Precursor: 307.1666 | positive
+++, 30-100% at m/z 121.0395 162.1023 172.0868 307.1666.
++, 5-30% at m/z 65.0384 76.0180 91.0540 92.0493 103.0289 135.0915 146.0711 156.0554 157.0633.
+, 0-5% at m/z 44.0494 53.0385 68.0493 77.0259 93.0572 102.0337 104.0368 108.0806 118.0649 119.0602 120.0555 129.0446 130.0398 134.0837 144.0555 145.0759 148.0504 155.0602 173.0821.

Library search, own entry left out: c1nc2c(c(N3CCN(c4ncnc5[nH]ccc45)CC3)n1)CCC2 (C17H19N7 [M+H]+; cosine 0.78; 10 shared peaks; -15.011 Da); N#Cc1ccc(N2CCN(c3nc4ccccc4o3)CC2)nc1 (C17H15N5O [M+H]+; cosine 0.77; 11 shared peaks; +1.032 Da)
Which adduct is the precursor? [M+H]+
Write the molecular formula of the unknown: C17H18N6
Can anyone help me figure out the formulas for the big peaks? 172.0868 C10H10N3+, 162.1023 C9H12N3+, 156.0554 C9H6N3+
Which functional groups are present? nitrile; pyridine; piperazine; pyrimidine
Canonical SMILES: N#Cc1ccnc(N2CCN(c3cc(C4CC4)ncn3)CC2)c1
Record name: 2-[4-(6-Cyclopropylpyrimidin-4-yl)piperazin-1-yl]pyridine-4-carbonitrile
Instrument: Orbitrap ID-X, MSn scans merged into one pseudo-MS2
Energy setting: stepped or merged NCE 20/40/45/60
